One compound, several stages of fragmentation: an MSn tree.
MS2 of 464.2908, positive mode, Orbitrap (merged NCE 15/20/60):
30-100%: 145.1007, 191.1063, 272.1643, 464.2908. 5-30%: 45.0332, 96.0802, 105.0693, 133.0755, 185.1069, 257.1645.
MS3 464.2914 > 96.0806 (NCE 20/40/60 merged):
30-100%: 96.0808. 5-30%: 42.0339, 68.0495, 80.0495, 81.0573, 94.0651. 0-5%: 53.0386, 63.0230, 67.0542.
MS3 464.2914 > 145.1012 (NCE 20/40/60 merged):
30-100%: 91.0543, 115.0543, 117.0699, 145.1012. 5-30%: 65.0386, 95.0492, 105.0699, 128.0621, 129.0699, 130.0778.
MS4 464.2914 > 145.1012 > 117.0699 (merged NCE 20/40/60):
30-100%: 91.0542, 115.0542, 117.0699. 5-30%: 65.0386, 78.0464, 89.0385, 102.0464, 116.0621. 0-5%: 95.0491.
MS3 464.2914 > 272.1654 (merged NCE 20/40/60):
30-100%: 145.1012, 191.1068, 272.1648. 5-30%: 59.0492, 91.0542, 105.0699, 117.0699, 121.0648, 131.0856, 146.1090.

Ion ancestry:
C28H38N3O3+ -(C22H28N2O3)-> C6H10N+
C28H38N3O3+ -(C17H25N3O3)-> C11H13+ -(C2H4)-> C9H9+
C28H38N3O3+ -(C11H16N2O)-> C17H22NO2+
Q: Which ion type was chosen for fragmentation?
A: [M+H]+
Q: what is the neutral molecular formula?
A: C28H37N3O3
Q: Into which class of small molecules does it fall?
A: Benzimidazoles
Q: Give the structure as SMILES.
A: CCOCCn1c(C2CCN(CCc3ccc(C(C)(C)C(=O)O)cc3)CC2)nc2ccccc21
Q: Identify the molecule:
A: Bilastine
